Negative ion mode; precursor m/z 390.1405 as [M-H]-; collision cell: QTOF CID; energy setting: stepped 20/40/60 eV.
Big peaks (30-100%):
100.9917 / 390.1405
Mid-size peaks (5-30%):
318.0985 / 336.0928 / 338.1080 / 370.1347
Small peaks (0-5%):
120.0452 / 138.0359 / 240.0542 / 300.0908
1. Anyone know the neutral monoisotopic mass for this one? 391.1474
2. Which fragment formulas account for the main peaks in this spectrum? 370.1347 C17H22ClFN3O3-; 338.1080 C16H18ClFN3O2-; 100.9917 C3H2ClN2-
3. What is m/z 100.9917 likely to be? C3H2ClN2-
4. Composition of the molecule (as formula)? C17H24ClF2N3O3
5. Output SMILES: C1(NC(=O)C2(OC)CCC(F)(F)CC2)CC(Cn2cc(Cl)cn2)CC1O
